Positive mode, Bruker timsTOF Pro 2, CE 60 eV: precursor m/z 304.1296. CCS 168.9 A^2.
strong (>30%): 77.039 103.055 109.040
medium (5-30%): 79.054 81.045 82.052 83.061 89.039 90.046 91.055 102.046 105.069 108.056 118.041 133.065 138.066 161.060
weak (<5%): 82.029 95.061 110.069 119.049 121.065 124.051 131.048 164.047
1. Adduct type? [M+H]+
2. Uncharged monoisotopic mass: 303.1219
3. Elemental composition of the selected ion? C15H18N3O4+
4. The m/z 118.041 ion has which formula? C6H4N3+
5. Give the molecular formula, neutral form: C15H17N3O4
6. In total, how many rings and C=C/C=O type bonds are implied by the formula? 9
7. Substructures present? carboxylic acid, amide, methoxy, benzene ring, pyrazole
8. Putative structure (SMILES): COc1cc(C(=O)O)ccc1CCNC(=O)c1ccnn1C
